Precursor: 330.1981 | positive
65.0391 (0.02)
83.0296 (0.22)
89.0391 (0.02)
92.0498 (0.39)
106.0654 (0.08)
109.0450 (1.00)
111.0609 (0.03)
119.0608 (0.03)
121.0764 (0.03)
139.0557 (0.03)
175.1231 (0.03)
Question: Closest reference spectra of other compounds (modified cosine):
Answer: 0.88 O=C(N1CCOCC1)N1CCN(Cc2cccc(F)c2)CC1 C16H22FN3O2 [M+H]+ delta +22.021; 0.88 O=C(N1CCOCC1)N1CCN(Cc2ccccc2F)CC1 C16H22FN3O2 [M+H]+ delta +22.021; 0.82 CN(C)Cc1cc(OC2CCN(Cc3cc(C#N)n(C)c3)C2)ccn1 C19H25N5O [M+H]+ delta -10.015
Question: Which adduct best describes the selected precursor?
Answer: [M+H]+
Question: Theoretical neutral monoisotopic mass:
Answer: 329.1903
Question: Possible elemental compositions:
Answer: C19H24FN3O (+1.5 ppm), C12H21F2N9 (+6.2 ppm), C14H27N5O2S (+6.9 ppm), C9H28ClN9S (+9.5 ppm); 24 CHNOPSFCl formulas within 10 ppm
Question: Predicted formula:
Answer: C19H24FN3O
Question: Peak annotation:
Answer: 109.0450 C7H6F+, 92.0498 C6H6N+, 83.0296 C5H4F+
Question: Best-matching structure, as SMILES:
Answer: c1c(F)ccc(OC)c1CNC1CCN(Cc2ccncc2)CC1
Question: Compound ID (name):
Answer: N-[(5-fluoro-2-methoxyphenyl)methyl]-1-[(pyridin-4-yl)methyl]piperidin-4-amine
Question: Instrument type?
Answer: Bruker timsTOF Pro 2
Question: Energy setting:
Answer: 60 eV
Question: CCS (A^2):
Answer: 176.9
